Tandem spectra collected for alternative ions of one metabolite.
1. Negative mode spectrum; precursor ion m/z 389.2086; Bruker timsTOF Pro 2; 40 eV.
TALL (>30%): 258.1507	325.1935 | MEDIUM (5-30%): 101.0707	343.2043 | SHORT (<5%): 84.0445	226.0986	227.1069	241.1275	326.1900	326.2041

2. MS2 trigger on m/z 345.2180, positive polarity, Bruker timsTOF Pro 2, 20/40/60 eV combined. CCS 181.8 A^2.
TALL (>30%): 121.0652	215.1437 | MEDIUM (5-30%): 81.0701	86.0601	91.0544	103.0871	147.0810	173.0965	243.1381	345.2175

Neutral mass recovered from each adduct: 344.2104 from 389.2086 as [M+HCOO]-, 344.2107 from 345.2180 as [M+H]+.
{"formula": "C20H28N2O3", "fragments": "from the [M+H]+ precursor, 243.1381 C16H19O2+; 215.1437 C15H19O+; 147.0810 C10H11O+; 121.0652 C8H9O+; 91.0544 C7H7+", "smiles": "COc1cccc(CC2(C(=O)NCCCC(N)=O)CC3CCC2C3)c1"}
